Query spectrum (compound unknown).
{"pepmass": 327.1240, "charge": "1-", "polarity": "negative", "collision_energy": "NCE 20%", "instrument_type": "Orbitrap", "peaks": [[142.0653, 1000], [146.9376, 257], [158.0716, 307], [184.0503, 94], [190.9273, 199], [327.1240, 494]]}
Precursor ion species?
[M-H]-
Looking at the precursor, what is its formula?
C20H15N4O-
From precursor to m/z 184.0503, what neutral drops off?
C10H9N
Formula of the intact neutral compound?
C20H16N4O
How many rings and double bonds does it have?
15
Assigned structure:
Cc1c(C(=O)Nc2ccc3ccccc3c2)cnn1-c1ccccn1
What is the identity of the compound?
5-methyl-N-(2-naphthyl)-1-(2-pyridinyl)-1H-pyrazole-4-carboxamide
